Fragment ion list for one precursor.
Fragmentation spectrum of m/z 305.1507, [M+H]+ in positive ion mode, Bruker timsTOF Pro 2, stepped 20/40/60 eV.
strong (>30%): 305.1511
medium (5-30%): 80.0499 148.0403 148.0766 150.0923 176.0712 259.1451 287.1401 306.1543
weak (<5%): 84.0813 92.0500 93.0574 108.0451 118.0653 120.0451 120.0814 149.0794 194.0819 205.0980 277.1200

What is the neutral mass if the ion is [M+H]+? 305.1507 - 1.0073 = 304.1434 Da.
Formula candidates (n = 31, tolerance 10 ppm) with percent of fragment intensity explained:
C16H20N2O4 +3.7 ppm, 81%
C14H22F2N2OS +4.4 ppm, 54%
C10H21N6O3P +7.1 ppm, 58%
C9H17FN8O3 +8.7 ppm, 62%
Fragment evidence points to C16H20N2O4; deviation +3.7 ppm, 8 rings plus double bonds.
Main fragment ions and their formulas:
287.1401 C16H19N2O3+, loss of water (H2O)
259.1451 C15H19N2O2+, loss of formic acid (or H2O + CO) (CH2O2)
150.0923 C9H12NO+, loss of C7H9NO3
148.0766 C9H10NO+, loss of C7H11NO3
148.0403 C8H6NO2+, loss of C8H15NO2
Cleavage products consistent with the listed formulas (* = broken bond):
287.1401 *C(=O)C1(CNC(=O)C2CCOC2c2ccncc2)CCC1
259.1451 *C1(CNC(=O)C2CCOC2c2ccncc2)CCC1
150.0923 *C1CCOC1c1ccncc1
148.0766 *C1CCOC1c1ccncc1
It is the C16H20N2O4 compound drawn as C(NC(=O)C1CCOC1c1ccncc1)C1(C(=O)O)CCC1.
